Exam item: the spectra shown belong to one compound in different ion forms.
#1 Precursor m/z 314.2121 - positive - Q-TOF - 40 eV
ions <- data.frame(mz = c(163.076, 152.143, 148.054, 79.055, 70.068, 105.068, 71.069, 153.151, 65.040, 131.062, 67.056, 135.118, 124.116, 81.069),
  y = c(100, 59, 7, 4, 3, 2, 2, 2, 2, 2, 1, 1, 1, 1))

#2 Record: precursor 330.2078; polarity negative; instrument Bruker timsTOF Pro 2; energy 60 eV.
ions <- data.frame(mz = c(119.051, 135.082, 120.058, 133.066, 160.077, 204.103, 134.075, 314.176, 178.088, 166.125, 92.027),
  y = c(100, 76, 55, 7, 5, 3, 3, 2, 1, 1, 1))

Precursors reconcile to 331.2154 from 314.2121 as [M+H-H2O]+; 331.2151 from 330.2078 as [M-H]-.
Q: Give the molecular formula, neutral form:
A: C20H29NO3
Q: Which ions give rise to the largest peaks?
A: from the [M-H]- precursor, 160.077 C10H10NO-, 135.082 C9H11O-, 133.066 C9H9O-, 120.058 C8H8O-, 119.051 C8H7O-
Q: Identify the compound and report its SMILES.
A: CC(C)c1ccc(C(=O)N2CCCC2C2CCCCC2O)c(O)c1
